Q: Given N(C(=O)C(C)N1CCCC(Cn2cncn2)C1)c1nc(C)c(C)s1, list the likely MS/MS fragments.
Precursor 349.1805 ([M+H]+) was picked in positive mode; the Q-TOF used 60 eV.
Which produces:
strong (> 30 %): m/z 70.065,124.113,193.145
medium (5–30 %): m/z 72.081,79.054,81.070,82.065,96.081,122.097,129.048,136.087,166.134
